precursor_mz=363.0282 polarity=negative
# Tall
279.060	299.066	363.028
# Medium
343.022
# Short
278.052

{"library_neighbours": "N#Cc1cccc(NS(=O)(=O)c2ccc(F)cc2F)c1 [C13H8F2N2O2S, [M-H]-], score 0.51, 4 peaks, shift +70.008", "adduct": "[M-H]-", "candidate_formulas": "C16H13FN2O3S2 (+0.9 ppm), C18H9ClN4O3 (-2.3 ppm), C11H11ClF2N6O2S (+9.3 ppm), C17H3F3N6O (+9.4 ppm); 172 CHNOPSFCl formulas within 10 ppm", "formula": "C16H13FN2O3S2", "precursor_ion": "C16H12FN2O3S2-", "groups": "sulfone, benzene ring, thiophene, pyrimidine, aryl fluoride", "smiles": "O=c1[nH]c(Cc2ccccc2F)nc2sc3c(c12)CCS(=O)(=O)C3", "instrument": "Bruker timsTOF Pro 2", "collision_energy": "20 eV", "ccs": "251.4"}
